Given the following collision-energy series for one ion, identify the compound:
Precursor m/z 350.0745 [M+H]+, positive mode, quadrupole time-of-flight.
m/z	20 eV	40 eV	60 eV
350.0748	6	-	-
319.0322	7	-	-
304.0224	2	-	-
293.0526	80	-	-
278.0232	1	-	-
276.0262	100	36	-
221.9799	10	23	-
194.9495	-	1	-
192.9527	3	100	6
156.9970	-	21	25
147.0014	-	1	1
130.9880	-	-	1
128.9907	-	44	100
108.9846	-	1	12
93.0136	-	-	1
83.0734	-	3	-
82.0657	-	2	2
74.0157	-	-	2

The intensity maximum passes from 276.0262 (C11H12ClFNO2S+) at low energy to 128.9907 (C6H3ClF+) at high energy.
Fragment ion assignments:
293.0526 C11H15ClFN2O2S+, 276.0262 C11H12ClFNO2S+, 221.9799 C7H6ClFNO2S+, 192.9527 C6H3ClFO2S+, 128.9907 C6H3ClF+
What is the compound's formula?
C13H17ClFN3O3S
Inferred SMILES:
O=S(=O)(c1ccc(F)c(Cl)c1)N1CCCC(NC(=O)NC)C1
